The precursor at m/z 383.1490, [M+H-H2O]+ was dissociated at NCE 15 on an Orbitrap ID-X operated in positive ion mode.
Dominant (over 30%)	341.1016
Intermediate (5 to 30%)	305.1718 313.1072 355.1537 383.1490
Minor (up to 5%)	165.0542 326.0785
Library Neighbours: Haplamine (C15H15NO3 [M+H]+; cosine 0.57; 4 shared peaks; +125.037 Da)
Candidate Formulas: C22H24O7 (+0.2 ppm), C14H25F5O7 (+0.6 ppm), C15H24N6O5S (-1.5 ppm), C16H25FN6OS2 (+1.9 ppm); 68 CHNOPSFCl formulas within 5 ppm
Formula: C22H24O7
Fragments: 355.1537 C21H23O5+; 341.1016 C19H17O6+; 313.1072 C18H17O5+
Class: Tannins
Np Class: Shikimates and Phenylpropanoids > Lignans
Name: Heteroclitin G
Smiles: COC1=C(OC)C(=O)C23C(=C1)CC(C)C2(C)C(O)c1cc2c(c(OC)c13)OCO2
Main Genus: Kadsura
